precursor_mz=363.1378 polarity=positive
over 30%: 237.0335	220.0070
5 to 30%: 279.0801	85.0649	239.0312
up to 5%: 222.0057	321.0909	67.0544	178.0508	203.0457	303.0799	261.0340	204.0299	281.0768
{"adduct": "[M+H]+", "formula": "C18H22N2O4S", "smiles": "CCCSc1nc2cc(C(=O)OC)ccc2c(=O)n1CC1CCCO1", "instrument": "Bruker timsTOF Pro 2", "collision_energy": "40 eV", "ccs": "187.3"}
